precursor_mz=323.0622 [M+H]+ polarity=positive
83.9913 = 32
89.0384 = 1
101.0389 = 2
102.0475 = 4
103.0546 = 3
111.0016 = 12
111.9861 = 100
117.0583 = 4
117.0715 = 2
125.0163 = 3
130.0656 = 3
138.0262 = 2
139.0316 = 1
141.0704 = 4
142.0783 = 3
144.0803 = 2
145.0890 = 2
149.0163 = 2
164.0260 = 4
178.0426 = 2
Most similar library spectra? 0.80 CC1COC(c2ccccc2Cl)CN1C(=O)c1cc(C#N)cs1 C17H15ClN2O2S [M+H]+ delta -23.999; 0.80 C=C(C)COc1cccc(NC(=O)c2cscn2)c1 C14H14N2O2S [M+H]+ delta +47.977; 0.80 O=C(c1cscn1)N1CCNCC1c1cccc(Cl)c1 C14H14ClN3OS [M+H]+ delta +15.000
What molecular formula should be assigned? C15H15ClN2O2S
Fragment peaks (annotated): 164.0260 C9H7ClN+, 142.0783 C11H10+, 141.0704 C11H9+, 117.0583 C8H7N+, 111.9861 C4H2NOS+, 111.0016 C4H3N2S+, 102.0475 C8H6+, 83.9913 C3H2NS+
Structure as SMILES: CC1COC(c2cccc(Cl)c2)CN1C(=O)c1cscn1
MS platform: Bruker timsTOF Pro 2
Energy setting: 60 eV
Collision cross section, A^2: 163.8
